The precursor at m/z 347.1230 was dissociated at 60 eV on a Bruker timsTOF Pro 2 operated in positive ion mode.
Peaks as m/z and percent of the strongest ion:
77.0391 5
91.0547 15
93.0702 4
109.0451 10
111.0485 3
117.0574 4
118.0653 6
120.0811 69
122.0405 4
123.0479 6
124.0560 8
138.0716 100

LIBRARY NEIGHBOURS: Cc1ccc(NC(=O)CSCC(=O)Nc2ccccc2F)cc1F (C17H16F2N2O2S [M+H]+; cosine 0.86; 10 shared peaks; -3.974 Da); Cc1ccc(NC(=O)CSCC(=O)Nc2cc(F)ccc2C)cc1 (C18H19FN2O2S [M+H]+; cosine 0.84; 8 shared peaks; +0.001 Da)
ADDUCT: [M+H]+
CANDIDATE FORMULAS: C12H18F4N2O5 (+1.6 ppm), C18H19FN2O2S (+1.7 ppm), C13H19F5N2OS (+5.5 ppm), C14H15FN8S (+9.5 ppm), C22H19O2P (+10.0 ppm); 90 CHNOPSFCl formulas within 10 ppm
FORMULA: C18H19FN2O2S
DIAGNOSTIC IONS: 109.0451 = fluorobenzyl, 77.0391 = phenyl
RDBE: 10
SMILES: Cc1ccc(NC(=O)CSCC(=O)N(C)c2ccccc2F)cc1
NAME: N-(2-fluorophenyl)-N-methyl-2-({[(4-methylphenyl)carbamoyl]methyl}sulfanyl)acetamide
